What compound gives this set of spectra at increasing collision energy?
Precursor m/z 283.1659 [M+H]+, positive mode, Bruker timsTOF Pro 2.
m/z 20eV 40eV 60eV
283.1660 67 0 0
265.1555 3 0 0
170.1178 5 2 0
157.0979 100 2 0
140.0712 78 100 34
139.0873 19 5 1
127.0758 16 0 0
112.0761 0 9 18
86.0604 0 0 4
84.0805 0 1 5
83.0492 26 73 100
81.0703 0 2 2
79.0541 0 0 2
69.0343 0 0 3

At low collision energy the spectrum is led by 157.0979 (C7H13N2O2+); at high energy, 83.0492 (C5H7O+) takes over.
Question: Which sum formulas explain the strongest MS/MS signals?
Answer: 157.0979 C7H13N2O2+; 140.0712 C7H10NO2+; 139.0873 C7H11N2O+; 127.0758 C7H11O2+; 112.0761 C6H10NO+; 83.0492 C5H7O+
Question: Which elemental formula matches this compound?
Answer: C14H22N2O4
Question: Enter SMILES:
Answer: C(CNC(=O)CC1CCOCC1)N1C(=O)CCCC1=O
